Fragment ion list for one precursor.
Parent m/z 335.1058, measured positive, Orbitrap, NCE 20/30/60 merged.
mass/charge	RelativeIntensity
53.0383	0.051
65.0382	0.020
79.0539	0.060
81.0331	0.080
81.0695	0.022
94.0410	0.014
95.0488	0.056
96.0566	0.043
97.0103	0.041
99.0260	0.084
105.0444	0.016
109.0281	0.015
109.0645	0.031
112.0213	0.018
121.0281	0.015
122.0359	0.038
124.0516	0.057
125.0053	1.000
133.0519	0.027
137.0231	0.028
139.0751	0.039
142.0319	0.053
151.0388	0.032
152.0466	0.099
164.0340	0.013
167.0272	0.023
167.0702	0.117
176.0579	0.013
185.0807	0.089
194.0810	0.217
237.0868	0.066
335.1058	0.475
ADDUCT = [M+H]+
NEUTRAL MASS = 334.0987
PRECURSOR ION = C16H19N2O4S+
FORMULA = C16H18N2O4S
RDBE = 9
SMILES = COc1cc(C=NNC(=O)c2sccc2C)cc(OC)c1OC
